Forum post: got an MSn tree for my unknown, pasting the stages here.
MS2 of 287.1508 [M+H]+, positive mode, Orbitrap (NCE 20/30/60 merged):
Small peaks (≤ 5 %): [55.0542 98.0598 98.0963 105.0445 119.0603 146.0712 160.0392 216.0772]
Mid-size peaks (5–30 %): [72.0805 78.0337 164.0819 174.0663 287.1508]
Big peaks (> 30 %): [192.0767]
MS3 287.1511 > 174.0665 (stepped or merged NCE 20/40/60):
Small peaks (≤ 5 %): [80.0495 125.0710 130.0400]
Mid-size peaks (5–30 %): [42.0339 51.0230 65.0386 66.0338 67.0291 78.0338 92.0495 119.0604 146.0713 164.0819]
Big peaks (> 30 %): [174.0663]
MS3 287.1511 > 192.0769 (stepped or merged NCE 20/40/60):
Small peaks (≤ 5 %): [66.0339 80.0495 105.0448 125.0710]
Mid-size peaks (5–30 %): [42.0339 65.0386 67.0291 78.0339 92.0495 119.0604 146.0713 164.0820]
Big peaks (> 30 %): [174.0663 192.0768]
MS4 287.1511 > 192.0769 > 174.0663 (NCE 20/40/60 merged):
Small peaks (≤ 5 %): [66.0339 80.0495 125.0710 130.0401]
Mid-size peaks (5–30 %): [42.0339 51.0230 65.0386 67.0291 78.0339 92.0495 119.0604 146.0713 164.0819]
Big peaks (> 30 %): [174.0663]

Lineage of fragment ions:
C15H19N4O2+ -(C6H11NO)-> C9H8N3O+
formula	C15H18N4O2
smiles	Cc1cc(C)n2ncc(C(=O)N3CCOCC34CC4)c2n1
